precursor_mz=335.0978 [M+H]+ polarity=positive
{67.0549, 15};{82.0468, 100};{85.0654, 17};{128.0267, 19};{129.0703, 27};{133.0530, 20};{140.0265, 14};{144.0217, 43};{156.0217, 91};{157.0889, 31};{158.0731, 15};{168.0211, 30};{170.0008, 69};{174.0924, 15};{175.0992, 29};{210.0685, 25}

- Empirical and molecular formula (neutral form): C14H17ClF2N2O3
- Enter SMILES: FC(F)CNC(=O)Nc1cc(Cl)ccc1OCC1CCOC1
- MS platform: Bruker timsTOF Pro 2
- Collision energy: 40 eV
- Collision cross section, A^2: 167.7
